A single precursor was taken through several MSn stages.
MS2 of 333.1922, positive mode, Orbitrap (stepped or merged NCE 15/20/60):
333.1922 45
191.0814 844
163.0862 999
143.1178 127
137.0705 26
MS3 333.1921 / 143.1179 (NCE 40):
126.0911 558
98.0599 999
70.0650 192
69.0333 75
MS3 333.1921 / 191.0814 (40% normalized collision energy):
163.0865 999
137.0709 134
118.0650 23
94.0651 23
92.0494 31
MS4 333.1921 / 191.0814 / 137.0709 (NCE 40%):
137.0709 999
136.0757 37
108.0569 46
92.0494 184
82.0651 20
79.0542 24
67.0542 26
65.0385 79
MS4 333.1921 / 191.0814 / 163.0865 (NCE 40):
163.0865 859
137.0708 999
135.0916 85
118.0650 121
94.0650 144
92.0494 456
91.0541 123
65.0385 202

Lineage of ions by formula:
C17H25N4O3+, minus C10H10N2O2 gives C7H15N2O+
C17H25N4O3+, minus C7H14N2O gives C10H11N2O2+, minus C3H2O gives C7H9N2O+
C17H25N4O3+, minus C7H14N2O gives C10H11N2O2+, minus CO gives C9H11N2O+
Note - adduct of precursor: [M+H]+
Which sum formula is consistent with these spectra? C17H24N4O3
Which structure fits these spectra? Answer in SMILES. c12nn(C(C)C(=O)NCCCN3CCCC3=O)c(=O)cc1CCC2
